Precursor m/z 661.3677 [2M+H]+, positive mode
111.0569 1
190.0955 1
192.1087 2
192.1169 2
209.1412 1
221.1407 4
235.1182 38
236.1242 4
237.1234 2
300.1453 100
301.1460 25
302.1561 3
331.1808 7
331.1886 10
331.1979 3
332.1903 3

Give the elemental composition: C16H22N6O2
Anyone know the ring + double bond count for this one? 9
Predicted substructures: lactam, secondary amine, pyrazole
Canonical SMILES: Cc1c(C2C(NCc3nc(C4CC4)no3)CC(=O)N2C)cnn1C
Which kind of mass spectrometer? Bruker timsTOF Pro 2
CE: 40 eV
CCS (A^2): 259.9
